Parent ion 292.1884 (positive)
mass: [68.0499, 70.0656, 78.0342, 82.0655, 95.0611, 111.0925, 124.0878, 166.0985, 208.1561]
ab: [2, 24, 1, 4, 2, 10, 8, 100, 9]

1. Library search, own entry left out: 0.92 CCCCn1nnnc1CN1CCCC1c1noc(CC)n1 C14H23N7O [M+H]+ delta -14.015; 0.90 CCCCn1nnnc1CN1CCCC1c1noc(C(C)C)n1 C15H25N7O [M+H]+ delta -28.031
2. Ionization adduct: [M+H]+
3. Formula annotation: C13H21N7O
4. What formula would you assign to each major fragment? 166.0985 C8H12N3O+; 111.0925 C6H11N2+; 70.0656 C4H8N+
5. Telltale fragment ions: 70.0656 = pyrrolinium (proline/pyrrolidine immonium)
6. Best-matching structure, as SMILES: C1(c2noc(C)n2)CCCN1Cc1nnnn1CCCC
7. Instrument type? Bruker timsTOF Pro 2
8. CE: stepped 20/40/60 eV
9. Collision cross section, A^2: 168.6
